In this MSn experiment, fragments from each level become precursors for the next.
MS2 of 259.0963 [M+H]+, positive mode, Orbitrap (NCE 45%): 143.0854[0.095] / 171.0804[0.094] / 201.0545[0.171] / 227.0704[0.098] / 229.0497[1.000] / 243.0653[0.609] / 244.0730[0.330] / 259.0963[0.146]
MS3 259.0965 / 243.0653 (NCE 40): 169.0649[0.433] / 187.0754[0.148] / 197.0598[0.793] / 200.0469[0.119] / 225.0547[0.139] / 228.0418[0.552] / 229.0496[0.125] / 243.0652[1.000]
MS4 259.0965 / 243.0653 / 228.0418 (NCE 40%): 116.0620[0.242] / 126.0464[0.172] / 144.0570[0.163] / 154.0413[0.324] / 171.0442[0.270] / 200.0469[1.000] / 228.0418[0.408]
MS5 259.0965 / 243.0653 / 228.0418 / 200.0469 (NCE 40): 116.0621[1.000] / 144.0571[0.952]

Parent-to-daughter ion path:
C15H15O4+, minus CH4 gives C14H11O4+, minus CH3 gives C13H8O4+, minus CO gives C12H8O3+
{"formula": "C15H14O4", "class": "Pyranocoumarins", "smiles": "COc1c2c(cc3ccc(=O)oc13)C=CC(C)(C)O2", "name": "Luvangetin"}
